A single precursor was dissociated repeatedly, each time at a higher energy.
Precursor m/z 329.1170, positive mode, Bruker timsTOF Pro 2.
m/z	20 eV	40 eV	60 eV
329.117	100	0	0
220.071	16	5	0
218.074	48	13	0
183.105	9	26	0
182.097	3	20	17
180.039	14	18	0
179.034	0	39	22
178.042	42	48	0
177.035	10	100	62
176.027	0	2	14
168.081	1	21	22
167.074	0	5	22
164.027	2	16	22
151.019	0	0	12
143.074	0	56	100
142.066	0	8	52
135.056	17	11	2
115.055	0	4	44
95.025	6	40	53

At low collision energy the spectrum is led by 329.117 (C17H18ClN4O+); at high energy, 143.074 (C10H9N+) takes over.
What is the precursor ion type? [M+H]+. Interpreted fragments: 176.027 C10H7ClN+, 164.027 C9H7ClN+, 143.074 C10H9N+, 142.066 C10H8N+, 135.056 C7H7N2O+, 115.055 C9H7+, 95.025 C4H3N2O+. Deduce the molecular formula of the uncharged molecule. C17H17ClN4O. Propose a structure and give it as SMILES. O=C(NCCc1c[nH]c2ccc(Cl)cc12)c1ccnn1C1CC1.
